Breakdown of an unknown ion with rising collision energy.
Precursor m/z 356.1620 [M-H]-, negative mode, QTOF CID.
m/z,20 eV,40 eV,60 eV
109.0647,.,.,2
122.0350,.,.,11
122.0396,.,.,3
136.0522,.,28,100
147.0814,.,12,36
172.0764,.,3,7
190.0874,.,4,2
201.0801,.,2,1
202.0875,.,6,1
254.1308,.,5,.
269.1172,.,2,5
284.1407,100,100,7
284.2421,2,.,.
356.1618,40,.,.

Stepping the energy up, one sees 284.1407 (C16H18N3O2-) lose its lead to 136.0522 (C6H6N3O-).
FRAGMENTS: 284.1407 C16H18N3O2-, 147.0814 C10H11O-, 136.0522 C6H6N3O-
FORMULA: C19H23N3O4
SMILES: Cc1nn(CCC(=O)O)c(C)c1NC(=O)c1cccc(C2CCOC2)c1
NAME: 3-{3,5-dimethyl-4-[3-(oxolan-3-yl)benzamido]-1H-pyrazol-1-yl}propanoic acid
